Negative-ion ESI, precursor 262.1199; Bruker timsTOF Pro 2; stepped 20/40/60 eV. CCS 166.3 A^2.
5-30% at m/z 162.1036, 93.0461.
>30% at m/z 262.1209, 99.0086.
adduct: [M-H]-
neutral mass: 263.1270
formula: C13H17N3O3
precursor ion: C13H16N3O3-
fragments: 162.1036 C9H12N3-; 99.0086 C4H3O3-; 93.0461 C5H5N2-
smiles: O=C(O)CCC(=O)N1CCN(c2ccccn2)CC1
name: 4-oxo-4-[4-(pyridin-2-yl)piperazin-1-yl]butanoic acid
